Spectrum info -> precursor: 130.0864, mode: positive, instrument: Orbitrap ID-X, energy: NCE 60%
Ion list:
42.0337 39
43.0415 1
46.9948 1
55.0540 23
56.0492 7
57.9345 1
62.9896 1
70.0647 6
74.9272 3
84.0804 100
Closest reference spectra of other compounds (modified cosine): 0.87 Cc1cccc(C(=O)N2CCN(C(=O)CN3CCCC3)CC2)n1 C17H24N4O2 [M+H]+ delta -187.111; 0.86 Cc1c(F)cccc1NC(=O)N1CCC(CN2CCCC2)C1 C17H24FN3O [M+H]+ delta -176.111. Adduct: [M+H]+. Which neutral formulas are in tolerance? C6H11NO2 (+1.1 ppm). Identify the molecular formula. C6H11NO2. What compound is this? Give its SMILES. O=C(O)CN1CCCC1. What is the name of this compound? 2-(Pyrrolidin-1-yl)acetic acid.
